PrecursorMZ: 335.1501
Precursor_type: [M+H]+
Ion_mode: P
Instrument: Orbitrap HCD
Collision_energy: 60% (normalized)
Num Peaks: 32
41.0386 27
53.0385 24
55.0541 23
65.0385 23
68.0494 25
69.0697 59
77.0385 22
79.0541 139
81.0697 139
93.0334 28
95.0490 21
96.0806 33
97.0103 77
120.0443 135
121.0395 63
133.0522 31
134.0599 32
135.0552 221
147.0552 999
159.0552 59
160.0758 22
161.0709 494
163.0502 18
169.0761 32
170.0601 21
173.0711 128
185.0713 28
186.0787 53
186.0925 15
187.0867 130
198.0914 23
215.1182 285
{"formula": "C19H18N4O2", "smiles": "N#Cc1ccnc(OCC2CCN(c3nc4ccccc4o3)CC2)c1"}
